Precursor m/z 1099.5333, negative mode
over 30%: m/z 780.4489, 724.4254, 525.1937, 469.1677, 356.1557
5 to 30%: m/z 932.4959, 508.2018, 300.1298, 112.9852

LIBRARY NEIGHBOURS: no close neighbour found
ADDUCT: [M+Cl]-
NEUTRAL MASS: 1064.5641
FORMULA: C50H80N8O17
SMILES: CCC(C)CC(C)CCCCCCCCC(=O)NC1CC(O)C(O)NC(=O)C2C(O)CCN2C(=O)C(C(O)CC(N)=O)NC(=O)C(C(O)C(O)c2ccc(O)cc2)NC(=O)C2CC(O)CN2C(=O)C(C(C)O)NC1=O
NAME: Pneumocandin B0
REPORTED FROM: Glarea lozoyensis
INSTRUMENT: Orbitrap ID-X
COLLISION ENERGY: NCE 20
